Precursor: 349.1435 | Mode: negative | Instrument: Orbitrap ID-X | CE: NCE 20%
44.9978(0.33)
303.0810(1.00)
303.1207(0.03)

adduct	[M+Cl]-
neutral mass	314.1743
formula	C17H22N4O2
precursor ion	C17H22ClN4O2-
groups	urea; benzene ring; pyrazole
smiles	c1cc(C)c(C)cc1NC(=O)Nc1cnn(C2CCOCC2)c1
